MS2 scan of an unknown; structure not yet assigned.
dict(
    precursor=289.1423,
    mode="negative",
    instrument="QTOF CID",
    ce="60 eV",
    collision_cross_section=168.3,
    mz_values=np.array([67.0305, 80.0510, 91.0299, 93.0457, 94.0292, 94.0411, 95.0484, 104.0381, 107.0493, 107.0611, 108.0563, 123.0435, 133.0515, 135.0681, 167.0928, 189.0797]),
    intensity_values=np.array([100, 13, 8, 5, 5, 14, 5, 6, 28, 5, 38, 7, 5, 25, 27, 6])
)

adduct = [M-H]-
formula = C13H18N6O2
smiles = COC1CN(C(=O)CCn2cccn2)CC1c1c[nH]nn1
name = 1-[(3S,4S)-3-methoxy-4-(1H-1,2,3-triazol-4-yl)pyrrolidin-1-yl]-3-(1H-pyrazol-1-yl)propan-1-one
